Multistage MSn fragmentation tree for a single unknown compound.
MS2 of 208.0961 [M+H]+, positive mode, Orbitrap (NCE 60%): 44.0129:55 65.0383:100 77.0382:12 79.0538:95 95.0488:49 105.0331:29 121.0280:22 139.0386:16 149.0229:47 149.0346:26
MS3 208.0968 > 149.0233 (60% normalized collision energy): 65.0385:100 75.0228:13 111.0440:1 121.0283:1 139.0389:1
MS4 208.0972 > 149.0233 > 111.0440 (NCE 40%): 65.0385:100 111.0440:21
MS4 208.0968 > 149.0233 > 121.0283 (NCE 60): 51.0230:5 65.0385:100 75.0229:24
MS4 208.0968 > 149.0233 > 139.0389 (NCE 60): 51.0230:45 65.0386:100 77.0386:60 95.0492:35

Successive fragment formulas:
C11H14NO3+ -(C3H9N)-> C8H5O3+ -(CO)-> C7H5O2+
Based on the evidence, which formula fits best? C11H13NO3
Top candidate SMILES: CC(C)NC(=O)c1ccc(C(=O)O)cc1
Identified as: N-Isopropylterephthalamic acid
